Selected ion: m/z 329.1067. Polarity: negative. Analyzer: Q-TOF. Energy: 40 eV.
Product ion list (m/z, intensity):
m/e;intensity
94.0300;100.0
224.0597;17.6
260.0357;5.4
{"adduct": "[M-H]-", "formula": "C18H19ClN2O2", "smiles": "O=C(NC(c1cccc(Cl)c1)C1CCCC1)c1cccc(=O)[nH]1"}
